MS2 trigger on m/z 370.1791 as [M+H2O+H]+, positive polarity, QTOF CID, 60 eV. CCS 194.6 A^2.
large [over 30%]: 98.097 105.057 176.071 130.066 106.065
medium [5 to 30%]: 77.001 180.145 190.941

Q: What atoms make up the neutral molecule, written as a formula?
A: C17H25N3O3S
Q: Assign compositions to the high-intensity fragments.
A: 130.066 C9H8N+; 106.065 C7H8N+; 105.057 C7H7N+; 98.097 C6H12N+
Q: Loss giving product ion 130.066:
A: C8H20N2O4S
Q: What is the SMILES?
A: CNCC1CCCN(S(=O)(=O)c2ccc(N3CCCC3=O)cc2)C1
Q: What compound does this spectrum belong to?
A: 1-[4-({3-[(methylamino)methyl]piperidin-1-yl}sulfonyl)phenyl]pyrrolidin-2-one
